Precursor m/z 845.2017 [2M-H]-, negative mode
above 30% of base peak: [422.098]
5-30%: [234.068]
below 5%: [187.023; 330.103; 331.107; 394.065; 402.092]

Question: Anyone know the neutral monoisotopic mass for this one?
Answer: 423.1053
Question: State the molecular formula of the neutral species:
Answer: C22H18FN3O3S
Question: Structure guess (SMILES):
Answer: C(C)S(=O)(=O)c1ccc(F)c(C(=O)Nc2ccc(-c3nc4ccccc4[nH]3)cc2)c1
Question: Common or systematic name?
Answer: N-[4-(1H-1,3-benzodiazol-2-yl)phenyl]-5-(ethanesulfonyl)-2-fluorobenzamide
Question: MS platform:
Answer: Bruker timsTOF Pro 2
Question: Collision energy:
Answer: stepped 20/40/60 eV
Question: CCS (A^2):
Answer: 281.8
